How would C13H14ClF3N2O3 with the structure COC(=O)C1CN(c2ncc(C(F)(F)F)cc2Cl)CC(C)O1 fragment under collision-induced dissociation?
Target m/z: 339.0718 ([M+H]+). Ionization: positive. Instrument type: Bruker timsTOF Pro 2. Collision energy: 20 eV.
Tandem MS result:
up to 5%: 251.056 [C10H11ClF3N2+]
5 to 30%: 237.041 [C9H9ClF3N2+] 249.005 [C9H5ClF3N2O+]
over 30%: 279.051 [C11H11ClF3N2O+] 281.031 [C10H9ClF3N2O2+] 339.072 [C13H15ClF3N2O3+]
CCS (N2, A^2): 166.9
